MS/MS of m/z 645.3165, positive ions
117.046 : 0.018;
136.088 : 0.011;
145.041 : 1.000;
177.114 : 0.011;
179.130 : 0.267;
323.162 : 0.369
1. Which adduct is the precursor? [2M+H]+
2. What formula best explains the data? C17H18N6O
3. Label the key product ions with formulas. 323.162 C17H19N6O+, 179.130 C9H15N4+, 145.041 C8H5N2O+
4. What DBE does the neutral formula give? 12
5. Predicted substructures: amide; benzene ring; imidazole
6. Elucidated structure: O=C(c1ccc2[nH]cnc2c1)N1CCCN(c2cccnn2)CC1
7. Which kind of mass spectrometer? Bruker timsTOF Pro 2
8. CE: 60 eV
9. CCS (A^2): 237.7
